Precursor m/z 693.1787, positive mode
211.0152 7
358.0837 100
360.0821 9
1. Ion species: [2M+Na]+
2. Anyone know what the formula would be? C15H17N3O4S
3. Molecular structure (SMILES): c1(OC)ccccc1Cc1nnc(SCCN2CCOC2=O)o1
4. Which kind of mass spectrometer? Bruker timsTOF Pro 2
5. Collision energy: stepped 20/40/60 eV
6. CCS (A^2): 244.6
